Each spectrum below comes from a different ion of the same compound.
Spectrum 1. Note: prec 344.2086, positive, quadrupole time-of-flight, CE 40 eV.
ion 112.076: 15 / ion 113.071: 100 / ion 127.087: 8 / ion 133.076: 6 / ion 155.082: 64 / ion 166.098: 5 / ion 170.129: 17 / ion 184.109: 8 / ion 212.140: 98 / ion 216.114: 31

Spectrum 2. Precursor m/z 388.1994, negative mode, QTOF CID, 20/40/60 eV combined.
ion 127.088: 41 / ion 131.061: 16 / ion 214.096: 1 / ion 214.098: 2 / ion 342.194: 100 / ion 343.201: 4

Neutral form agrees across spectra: 343.2013 from 344.2086 as [M+H]+; 343.2012 from 388.1994 as [M+HCOO]-.
Formula	C18H25N5O2
Fragments	from the [M+HCOO]- precursor, 343.201 C18H25N5O2-, 342.194 C18H24N5O2-, 131.061 C8H7N2-, 127.088 C6H11N2O-
Smiles	CC(=O)N1CCN(C(=O)NCCCn2c(C)nc3ccccc32)CC1
